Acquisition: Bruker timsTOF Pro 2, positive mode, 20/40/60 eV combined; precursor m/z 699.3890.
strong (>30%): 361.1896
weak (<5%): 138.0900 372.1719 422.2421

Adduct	[2M+Na]+
Formula	C21H26N2O2
Precursor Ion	C42H52N4NaO4+
Fragments	361.1896 C21H26N2NaO2+
Groups	alcohol; urea; benzene ring
Smiles	CN(CC1CC(O)C1)C(=O)NCC(c1ccccc1)c1ccccc1
